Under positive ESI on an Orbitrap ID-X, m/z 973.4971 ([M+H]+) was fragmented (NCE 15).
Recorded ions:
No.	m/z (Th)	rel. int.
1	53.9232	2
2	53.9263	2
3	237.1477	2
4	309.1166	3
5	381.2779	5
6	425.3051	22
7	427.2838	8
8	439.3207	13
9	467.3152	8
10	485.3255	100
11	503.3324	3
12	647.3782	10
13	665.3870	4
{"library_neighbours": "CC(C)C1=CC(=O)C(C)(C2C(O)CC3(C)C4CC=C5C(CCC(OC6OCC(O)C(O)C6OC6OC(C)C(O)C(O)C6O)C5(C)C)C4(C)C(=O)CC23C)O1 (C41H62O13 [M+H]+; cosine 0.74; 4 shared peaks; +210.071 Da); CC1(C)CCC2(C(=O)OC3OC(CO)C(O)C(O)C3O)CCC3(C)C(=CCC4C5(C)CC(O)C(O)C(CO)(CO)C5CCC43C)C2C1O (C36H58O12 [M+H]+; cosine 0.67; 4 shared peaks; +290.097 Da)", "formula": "C48H76O20", "precursor_ion": "C48H77O20+", "fragments": "665.3870 C36H57O11+; 647.3782 C36H55O10+; 485.3255 C30H45O5+; 467.3152 C30H43O4+; 439.3207 C29H43O3+; 309.1166 C12H21O9+", "class": "Lipids and lipid-like molecules / Steroids and steroid derivatives", "groups": "carboxylic acid; ester; alcohol; glycoside; steroid-type tetracycle", "name": "Isochiisanoside", "smiles": "C=C(C)C1CCC2(C(=O)OC3OC(COC4OC(CO)C(OC5OC(C)C(O)C(O)C5O)C(O)C4O)C(O)C(O)C3O)CCC3(C)C(CC(O)C4C5(C)C(CC(=O)O)OC(C)(C)C5CCC43C)C12", "main_family": "Araliaceae"}
